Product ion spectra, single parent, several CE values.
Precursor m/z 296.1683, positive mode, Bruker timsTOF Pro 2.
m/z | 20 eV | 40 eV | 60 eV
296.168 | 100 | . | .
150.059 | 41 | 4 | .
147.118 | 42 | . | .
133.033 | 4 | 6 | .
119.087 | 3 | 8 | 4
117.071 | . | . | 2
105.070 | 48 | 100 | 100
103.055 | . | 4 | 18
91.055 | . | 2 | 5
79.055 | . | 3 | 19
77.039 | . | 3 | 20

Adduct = [M+H]+
Formula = C16H25NO2S
Smiles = Cc1ccccc1C(C)(C)CNC1CCCS(=O)(=O)C1
